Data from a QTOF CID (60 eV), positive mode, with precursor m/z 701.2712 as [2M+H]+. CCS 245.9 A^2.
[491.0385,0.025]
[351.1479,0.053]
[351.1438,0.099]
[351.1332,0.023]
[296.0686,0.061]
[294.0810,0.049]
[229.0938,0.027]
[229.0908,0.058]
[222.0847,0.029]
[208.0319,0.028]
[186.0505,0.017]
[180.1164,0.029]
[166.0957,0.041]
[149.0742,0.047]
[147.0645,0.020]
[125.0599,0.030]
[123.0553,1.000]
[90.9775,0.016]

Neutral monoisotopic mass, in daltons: 350.1310
Which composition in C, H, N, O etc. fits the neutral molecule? C17H20ClFN4O
Annotate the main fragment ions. 229.0908 C11H15ClFN2+, 166.0957 C8H12N3O+, 123.0553 C6H7N2O+
How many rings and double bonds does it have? 9
What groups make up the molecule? amide, aniline nitrogen, benzene ring, piperazine, pyrazole, aryl fluoride, aryl chloride
SMILES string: Cc1[nH]nc(C(=O)N2CCN(c3ccc(Cl)c(F)c3)CC2C)c1C
Give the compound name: 4-(4-chloro-3-fluorophenyl)-1-(4,5-dimethyl-1H-pyrazole-3-carbonyl)-2-methylpiperazine
